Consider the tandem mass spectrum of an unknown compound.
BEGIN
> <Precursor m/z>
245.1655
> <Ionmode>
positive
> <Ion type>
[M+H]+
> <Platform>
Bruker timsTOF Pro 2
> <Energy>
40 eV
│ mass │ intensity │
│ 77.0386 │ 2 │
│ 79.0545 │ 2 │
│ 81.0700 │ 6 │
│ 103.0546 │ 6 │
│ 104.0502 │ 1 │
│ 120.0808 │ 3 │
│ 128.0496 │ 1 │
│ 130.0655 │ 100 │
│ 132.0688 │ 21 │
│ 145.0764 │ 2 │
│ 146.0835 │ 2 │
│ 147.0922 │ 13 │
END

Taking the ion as [M+H]+, the neutral mass is 245.1655 - 1.0073 = 244.1582 Da.
With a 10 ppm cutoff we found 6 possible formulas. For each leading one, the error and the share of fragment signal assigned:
C15H20N2O +2.7 ppm, 99%
C13H25O2P -4.1 ppm, 5%
C8H17FN8 +9.0 ppm, 94%
Fragment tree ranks C15H20N2O first (+2.7 ppm, RDBE 7).
Consistent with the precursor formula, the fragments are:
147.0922 C9H11N2+, loss of C6H10O
132.0688 C8H8N2+, loss of C7H13O
130.0655 C9H8N+, loss of C6H13NO
81.0700 C6H9+, loss of C9H12N2O
Each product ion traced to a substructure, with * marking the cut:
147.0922 *Nc1c(C)[nH]c2ccccc12
132.0688 *Nc1c(*)[nH]c2ccccc12
130.0655 *c1c(C)[nH]c2ccccc12
Annotation: C(=O)(CCC(C)C)Nc1c(C)[nH]c2ccccc12, C15H20N2O
A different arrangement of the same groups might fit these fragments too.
